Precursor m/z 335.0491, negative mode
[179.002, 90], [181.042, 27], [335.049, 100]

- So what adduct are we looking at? [M-H]-
- Exact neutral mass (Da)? 336.0560
- Provide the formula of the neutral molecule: C13H13ClN6OS
- Substructures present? thioether; benzene ring; aryl chloride
- 2D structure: n1nc(CSc2nnc(-c3ccccc3Cl)o2)n(CCC)n1
- Instrument: Bruker timsTOF Pro 2
- Collision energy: 20 eV
- CCS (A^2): 177.9
